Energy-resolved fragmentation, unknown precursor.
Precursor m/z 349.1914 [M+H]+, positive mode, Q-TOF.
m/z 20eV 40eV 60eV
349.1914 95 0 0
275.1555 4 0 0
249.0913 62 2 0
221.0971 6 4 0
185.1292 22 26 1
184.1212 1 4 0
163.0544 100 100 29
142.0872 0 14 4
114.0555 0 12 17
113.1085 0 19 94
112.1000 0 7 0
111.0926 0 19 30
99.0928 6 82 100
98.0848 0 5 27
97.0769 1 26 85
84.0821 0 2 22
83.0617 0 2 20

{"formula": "C14H28N4O4S", "smiles": "CCOC(=O)C(C)N1CCN(S(=O)(=O)N2CCN(C)CC2)CC1"}
